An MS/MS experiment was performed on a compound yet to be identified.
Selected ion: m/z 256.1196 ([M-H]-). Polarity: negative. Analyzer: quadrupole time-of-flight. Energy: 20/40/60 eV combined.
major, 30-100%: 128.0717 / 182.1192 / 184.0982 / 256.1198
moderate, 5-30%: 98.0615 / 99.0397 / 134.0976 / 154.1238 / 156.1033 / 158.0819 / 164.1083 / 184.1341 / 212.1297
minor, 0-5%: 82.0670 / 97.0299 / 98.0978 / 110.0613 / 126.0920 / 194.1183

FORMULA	C12H19NO5
SMILES	O=C(O)CN(C(=O)C1CCCO1)C1CCOCC1
